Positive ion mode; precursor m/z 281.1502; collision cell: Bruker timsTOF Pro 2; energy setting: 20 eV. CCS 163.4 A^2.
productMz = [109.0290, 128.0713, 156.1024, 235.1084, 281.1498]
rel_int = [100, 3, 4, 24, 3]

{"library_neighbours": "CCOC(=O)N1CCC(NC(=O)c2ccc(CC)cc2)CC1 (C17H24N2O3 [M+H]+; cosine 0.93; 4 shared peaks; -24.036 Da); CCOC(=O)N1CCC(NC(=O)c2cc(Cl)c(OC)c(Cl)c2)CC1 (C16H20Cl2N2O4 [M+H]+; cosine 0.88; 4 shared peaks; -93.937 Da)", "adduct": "[M+H]+", "neutral_mass": "280.1423", "formula": "C14H20N2O4", "fragments": "235.1084 C12H15N2O3+; 156.1024 C8H14NO2+; 128.0713 C6H10NO2+; 109.0290 C6H5O2+", "rdbe": "6", "name": "ethyl 4-(2-methylfuran-3-amido)piperidine-1-carboxylate", "smiles": "CCOC(=O)N1CCC(NC(=O)c2ccoc2C)CC1"}
